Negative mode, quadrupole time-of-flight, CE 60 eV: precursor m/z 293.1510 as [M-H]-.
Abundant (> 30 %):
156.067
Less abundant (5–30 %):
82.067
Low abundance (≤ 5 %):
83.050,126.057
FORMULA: C15H22N2O4
SMILES: O=C(NC1CC2(CCC2)C1)N1CC2COCC2(C(=O)O)C1
NAME: rac-(3aR,6aR)-5-({spiro[3.3]heptan-2-yl}carbamoyl)-hexahydro-1H-furo[3,4-c]pyrrole-3a-carboxylic acid
